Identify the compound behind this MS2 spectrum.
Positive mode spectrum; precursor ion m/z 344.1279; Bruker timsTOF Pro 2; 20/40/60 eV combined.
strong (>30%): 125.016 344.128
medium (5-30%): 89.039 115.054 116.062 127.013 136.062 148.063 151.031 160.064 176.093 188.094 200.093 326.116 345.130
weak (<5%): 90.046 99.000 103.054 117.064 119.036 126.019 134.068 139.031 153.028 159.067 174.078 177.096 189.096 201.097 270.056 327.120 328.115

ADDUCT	[M+H]+
NEUTRAL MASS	343.1200
PRECURSOR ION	C17H19ClN5O+
FRAGMENTS	188.094 C9H10N5+, 176.093 C8H10N5+, 125.016 C7H6Cl+
DIAGNOSTIC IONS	136.062 = protonated adenine; 125.016 = chlorobenzyl
FORMULA	C17H18ClN5O
RDBE	11
GROUPS	alcohol, aniline nitrogen, benzene ring, imidazole, pyrimidine, aryl chloride
NAME	2-(3-chlorophenyl)-3-[(9-cyclopropyl-9H-purin-6-yl)amino]propan-1-ol
SMILES	OCC(CNc1ncnc2c1ncn2C1CC1)c1cccc(Cl)c1
